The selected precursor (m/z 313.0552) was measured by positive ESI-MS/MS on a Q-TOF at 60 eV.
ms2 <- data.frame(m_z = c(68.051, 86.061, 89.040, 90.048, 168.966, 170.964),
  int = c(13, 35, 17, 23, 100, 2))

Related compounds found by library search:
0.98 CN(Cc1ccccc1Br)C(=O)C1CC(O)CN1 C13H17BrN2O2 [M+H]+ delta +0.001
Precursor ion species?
[M+H]+
Formula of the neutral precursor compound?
C13H17BrN2O2
Fragment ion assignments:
168.966 C7H6Br+; 90.048 C7H6+; 89.040 C7H5+; 86.061 C4H8NO+; 68.051 C4H6N+
What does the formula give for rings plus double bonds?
6
What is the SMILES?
CN(Cc1ccc(Br)cc1)C(=O)C1CC(O)CN1
